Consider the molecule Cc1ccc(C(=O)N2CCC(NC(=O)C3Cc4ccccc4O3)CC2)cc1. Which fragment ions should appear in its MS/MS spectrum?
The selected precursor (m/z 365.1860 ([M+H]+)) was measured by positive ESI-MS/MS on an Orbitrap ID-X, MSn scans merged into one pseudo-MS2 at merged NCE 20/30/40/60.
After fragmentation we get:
pic 119.049 / 1.00 = C8H7O+; pic 91.054 / 0.45 = C7H7+; pic 65.039 / 0.33 = C5H5+; pic 109.065 / 0.14 = C7H9O+; pic 365.185 / 0.10 = C22H25N2O3+; pic 229.133 / 0.02 = C14H17N2O+
